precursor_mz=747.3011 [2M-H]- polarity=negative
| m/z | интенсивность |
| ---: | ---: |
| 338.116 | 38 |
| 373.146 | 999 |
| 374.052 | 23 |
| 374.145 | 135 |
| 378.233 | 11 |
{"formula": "C22H19FN4O", "instrument": "Bruker timsTOF Pro 2", "collision_energy": "40 eV", "ccs": "260.3"}
